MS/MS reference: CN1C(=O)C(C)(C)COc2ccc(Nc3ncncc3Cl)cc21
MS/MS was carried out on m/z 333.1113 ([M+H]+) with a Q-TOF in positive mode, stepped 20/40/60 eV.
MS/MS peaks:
m/z 205.0281:11,206.0356:10,247.0385:28,248.0460:37,262.0256:47,263.0698:93,277.0490:43,333.1118:100
CCS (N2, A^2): 184.8
